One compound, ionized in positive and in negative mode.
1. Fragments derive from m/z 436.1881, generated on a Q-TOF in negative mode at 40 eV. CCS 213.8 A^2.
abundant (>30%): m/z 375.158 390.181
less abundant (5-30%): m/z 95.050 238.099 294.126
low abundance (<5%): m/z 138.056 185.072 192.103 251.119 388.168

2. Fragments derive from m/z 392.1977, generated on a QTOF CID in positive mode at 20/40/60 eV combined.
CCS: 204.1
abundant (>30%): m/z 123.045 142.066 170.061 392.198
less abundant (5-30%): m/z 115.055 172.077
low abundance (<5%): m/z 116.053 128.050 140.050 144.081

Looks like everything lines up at 391.1899 from 436.1881 as [M+HCOO]-, 391.1904 from 392.1977 as [M+H]+ neutral.
Question: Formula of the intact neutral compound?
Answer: C23H25N3O3
Question: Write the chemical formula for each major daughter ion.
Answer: from the [M+HCOO]- precursor, 390.181 C23H24N3O3-; 294.126 C17H16N3O2-; 238.099 C14H12N3O-; 138.056 C7H8NO2-; 95.050 C6H7O-
Question: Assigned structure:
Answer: Cc1cc(C(=O)NC2CCN(C(=O)c3cc4ccccc4nc3C)CC2)c(C)o1
Question: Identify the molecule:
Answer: 2,5-dimethyl-N-[1-(2-methylquinoline-3-carbonyl)piperidin-4-yl]furan-3-carboxamide
